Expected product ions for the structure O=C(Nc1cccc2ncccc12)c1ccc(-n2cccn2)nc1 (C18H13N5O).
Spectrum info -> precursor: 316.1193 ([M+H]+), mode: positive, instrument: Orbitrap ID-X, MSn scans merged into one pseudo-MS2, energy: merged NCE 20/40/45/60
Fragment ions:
ms2 = [(316.1192, 100), (172.0504, 65), (146.0598, 30), (144.0679, 26), (144.0554, 18), (117.0571, 21), (117.0446, 24), (90.0337, 20)]
